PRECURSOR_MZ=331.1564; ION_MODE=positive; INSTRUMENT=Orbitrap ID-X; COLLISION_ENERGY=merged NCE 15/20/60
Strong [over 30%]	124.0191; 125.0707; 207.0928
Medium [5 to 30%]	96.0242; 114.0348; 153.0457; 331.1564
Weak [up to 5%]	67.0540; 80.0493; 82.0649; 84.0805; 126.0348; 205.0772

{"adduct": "[M+H]+", "formula": "C17H19FN4O2", "smiles": "CCc1cnc(OC2CCN(C(=O)c3cncc(F)c3)CC2)nc1"}
